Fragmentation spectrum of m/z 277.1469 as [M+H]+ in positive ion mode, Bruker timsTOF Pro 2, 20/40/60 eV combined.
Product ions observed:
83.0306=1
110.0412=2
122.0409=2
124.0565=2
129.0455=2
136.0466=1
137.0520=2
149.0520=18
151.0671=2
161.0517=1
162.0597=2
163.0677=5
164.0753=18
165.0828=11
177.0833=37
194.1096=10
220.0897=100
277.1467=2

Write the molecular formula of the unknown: C14H17FN4O
Connectivity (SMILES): C(=O)(NCCc1nc2c(F)cccc2n1C)NC1CC1
